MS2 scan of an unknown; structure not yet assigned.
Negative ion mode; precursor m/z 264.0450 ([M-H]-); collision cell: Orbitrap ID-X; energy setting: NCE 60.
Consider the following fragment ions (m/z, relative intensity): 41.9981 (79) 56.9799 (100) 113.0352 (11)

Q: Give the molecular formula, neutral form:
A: C11H11N3O3S
Q: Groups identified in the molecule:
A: amide, furan, thiazole
Q: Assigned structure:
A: CNC(=O)CNC(=O)c1cnc(-c2ccco2)s1
